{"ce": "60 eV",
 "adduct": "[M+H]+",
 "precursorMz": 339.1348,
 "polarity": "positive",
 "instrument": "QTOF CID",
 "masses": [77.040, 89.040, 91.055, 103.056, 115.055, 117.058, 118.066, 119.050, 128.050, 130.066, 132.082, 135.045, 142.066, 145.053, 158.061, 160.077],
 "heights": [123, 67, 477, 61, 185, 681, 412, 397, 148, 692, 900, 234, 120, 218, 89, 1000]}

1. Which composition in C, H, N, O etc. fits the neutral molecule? C19H18N2O4
2. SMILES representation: CN1C(=O)CC(C(=O)NCc2cccc(C(=O)O)c2)c2ccccc21
